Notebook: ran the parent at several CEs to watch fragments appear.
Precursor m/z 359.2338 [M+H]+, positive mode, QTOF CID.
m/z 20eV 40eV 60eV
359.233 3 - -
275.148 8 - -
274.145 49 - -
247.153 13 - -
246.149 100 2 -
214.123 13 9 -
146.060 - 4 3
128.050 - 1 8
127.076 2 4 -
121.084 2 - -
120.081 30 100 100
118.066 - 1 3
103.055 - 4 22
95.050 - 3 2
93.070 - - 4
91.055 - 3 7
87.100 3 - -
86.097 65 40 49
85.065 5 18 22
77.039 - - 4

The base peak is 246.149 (C15H20NO2+) when the collision energy is low and 120.081 (C8H10N+) when it is high.
Question: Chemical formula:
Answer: C21H30N2O3
Question: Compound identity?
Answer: 2-(1-methoxycyclobutyl)-N-[1-oxo-3-phenyl-1-(piperidin-1-yl)propan-2-yl]acetamide
Question: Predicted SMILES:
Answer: COC1(CC(=O)NC(Cc2ccccc2)C(=O)N2CCCCC2)CCC1
